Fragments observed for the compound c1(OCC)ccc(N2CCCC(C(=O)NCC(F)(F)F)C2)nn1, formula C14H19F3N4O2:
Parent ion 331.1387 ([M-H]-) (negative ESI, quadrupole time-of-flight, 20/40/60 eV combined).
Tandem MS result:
<mzs>148.0509 214.0863 242.0802 273.0561 303.1061 331.1383</mzs>
<intensities>0.12 0.09 0.07 0.05 0.12 1.00</intensities>
<label>"C7H6N3O-" "" "" "" "C12H14F3N4O2-" "C14H18F3N4O2-"</label>
